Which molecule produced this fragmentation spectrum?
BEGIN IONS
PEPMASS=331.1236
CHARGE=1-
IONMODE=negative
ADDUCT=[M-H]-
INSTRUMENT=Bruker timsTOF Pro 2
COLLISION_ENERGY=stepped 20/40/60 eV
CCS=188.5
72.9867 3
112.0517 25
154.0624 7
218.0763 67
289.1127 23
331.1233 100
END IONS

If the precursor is [M-H]-, then M = 331.1236 + 1.0073 = 332.1309 Da.
63 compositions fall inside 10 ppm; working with C16H20N4O2S (+0.5 ppm; RDBE 9).
So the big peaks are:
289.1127 C14H17N4OS-, loss of ketene (C2H2O)
218.0763 C11H12N3S-, loss of C5H7NO2
Fragment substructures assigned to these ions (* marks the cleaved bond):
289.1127 *NC(C)C(=O)Nc1nnc(C(C)(C)c2ccccc2)s1
218.0763 *Nc1nnc(C(C)(C)c2ccccc2)s1
Correct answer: CC(=O)NC(C)C(=O)Nc1nnc(C(C)(C)c2ccccc2)s1 with formula C16H20N4O2S
